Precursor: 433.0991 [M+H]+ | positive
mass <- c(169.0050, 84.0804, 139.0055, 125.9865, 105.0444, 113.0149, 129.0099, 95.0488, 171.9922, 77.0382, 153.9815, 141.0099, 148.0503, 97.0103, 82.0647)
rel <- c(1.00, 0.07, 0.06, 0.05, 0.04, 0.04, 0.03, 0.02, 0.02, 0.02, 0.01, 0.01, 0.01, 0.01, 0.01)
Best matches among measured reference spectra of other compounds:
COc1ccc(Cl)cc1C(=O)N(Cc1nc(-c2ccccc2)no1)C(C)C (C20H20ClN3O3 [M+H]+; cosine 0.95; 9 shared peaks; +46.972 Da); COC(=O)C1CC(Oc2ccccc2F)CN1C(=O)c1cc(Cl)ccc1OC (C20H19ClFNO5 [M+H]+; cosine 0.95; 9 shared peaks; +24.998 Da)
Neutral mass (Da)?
432.0911
Top-ranked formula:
C21H21ClN2O4S
Note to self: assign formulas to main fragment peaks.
169.0050 C8H6ClO2+; 113.0149 C6H6Cl+; 84.0804 C5H10N+
What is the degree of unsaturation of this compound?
12
Tentative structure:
COc1cccc2sc(N(CC3CCCO3)C(=O)c3cc(Cl)ccc3OC)nc12
MS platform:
Orbitrap ID-X
Collision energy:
60% (normalized)
